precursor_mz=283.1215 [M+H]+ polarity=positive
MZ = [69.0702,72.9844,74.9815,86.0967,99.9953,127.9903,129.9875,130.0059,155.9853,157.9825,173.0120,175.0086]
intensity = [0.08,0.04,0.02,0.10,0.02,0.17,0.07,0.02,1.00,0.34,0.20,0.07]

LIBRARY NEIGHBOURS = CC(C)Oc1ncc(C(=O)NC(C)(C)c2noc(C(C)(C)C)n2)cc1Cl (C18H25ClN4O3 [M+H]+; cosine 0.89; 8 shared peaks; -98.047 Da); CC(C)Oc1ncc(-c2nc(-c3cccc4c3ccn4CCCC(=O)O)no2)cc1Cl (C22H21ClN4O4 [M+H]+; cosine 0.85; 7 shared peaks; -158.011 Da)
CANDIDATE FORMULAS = C9H16F2N4O4 (+0.9 ppm), C14H19ClN2O2 (+2.5 ppm), C12H18N4O2S (-2.9 ppm), C13H24Cl2O2 (-3.9 ppm), C8H14N10S (+6.6 ppm); 28 CHNOPSFCl formulas within 10 ppm
FORMULA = C14H19ClN2O2
SMILES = c1(Cl)cc(C(=O)NC(C)C2CC2)cnc1OC(C)C
INSTRUMENT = Bruker timsTOF Pro 2
COLLISION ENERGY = 40 eV
CCS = 170.2
